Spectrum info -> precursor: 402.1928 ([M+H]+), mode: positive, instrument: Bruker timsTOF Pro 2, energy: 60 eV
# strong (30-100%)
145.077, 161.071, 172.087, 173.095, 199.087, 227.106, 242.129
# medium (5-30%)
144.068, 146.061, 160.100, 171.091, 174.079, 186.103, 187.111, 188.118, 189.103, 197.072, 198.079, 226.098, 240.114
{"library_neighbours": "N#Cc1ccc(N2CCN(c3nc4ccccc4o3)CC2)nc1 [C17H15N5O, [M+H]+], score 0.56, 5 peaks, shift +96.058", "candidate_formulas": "C23H23N5O2 (+0.9 ppm), C16H29F2NO8 (-1.5 ppm), C10H25ClF5N9 (+3.4 ppm); 82 CHNOPSFCl formulas within 10 ppm", "formula": "C23H23N5O2", "fragments": "242.129 C14H16N3O+; 199.087 C12H11N2O+; 172.087 C10H10N3+; 161.071 C9H9N2O+; 145.077 C9H9N2+", "smiles": "c1cc2nc(N(C)C)ccc2cc1NC(=O)CCn1cnc2c(C)cccc2c1=O"}
